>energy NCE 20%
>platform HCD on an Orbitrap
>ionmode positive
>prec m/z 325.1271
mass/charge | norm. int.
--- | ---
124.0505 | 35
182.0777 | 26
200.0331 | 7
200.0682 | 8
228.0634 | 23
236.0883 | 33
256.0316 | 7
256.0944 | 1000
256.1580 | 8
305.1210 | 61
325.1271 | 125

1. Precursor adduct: [M+H]+
2. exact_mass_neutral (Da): 324.1198
3. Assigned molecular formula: C15H15F3N4O
4. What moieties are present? amide; benzene ring; trifluoromethyl
5. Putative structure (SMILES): O=C(CCn1ccnn1)N1CCCc2cc(C(F)(F)F)ccc21
